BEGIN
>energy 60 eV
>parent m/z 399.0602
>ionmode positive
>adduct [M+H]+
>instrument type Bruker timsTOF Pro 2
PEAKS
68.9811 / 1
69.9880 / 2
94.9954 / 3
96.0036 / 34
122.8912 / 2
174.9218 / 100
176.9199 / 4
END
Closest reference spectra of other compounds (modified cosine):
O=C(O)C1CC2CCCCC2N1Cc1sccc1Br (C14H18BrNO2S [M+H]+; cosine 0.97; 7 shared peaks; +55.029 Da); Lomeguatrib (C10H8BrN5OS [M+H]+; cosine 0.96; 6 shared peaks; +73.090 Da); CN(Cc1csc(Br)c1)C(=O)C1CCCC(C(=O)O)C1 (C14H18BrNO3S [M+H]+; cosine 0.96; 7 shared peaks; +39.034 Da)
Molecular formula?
C14H19BrN6OS
Deduce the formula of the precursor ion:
C14H20BrN6OS+
SMILES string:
N1(C(=O)c2cn(CCN)nn2)CCN(Cc2ccc(Br)s2)CC1
